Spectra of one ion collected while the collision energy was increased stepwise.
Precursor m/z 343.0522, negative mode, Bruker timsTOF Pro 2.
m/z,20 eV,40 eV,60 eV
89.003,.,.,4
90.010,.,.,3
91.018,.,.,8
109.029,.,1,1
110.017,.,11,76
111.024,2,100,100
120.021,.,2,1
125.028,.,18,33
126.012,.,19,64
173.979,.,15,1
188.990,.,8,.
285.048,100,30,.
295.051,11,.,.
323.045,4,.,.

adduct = [M-H]-
fragments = 295.051 C11H11N4O4S-, 285.048 C10H10FN4O3S-
formula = C12H13FN4O5S
smiles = Cn1ncnc1CNS(=O)(=O)c1ccc(OCC(=O)O)c(F)c1
